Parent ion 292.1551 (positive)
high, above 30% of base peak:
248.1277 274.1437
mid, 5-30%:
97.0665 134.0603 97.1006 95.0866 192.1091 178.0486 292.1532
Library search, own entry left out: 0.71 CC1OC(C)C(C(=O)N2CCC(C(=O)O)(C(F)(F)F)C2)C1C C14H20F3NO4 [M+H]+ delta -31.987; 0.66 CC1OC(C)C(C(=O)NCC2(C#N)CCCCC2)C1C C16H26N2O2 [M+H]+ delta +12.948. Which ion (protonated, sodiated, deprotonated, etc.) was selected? [M+H]+. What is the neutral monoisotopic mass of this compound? 291.1471. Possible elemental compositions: C16H21NO4 (+2.6 ppm), C14H23F2NOS (+3.4 ppm), C14H18FN5O (-5.9 ppm), C17H22FNS (+7.3 ppm), C13H25NO4S (-8.9 ppm); 18 CHNOPSFCl formulas within 10 ppm. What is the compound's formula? C16H21NO4. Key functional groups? carboxylic acid; amide; benzene ring. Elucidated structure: c1(C(=O)O)ccc(NC(=O)C2C(C)OC(C)C2C)cc1C. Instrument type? Bruker timsTOF Pro 2. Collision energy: 20 eV.
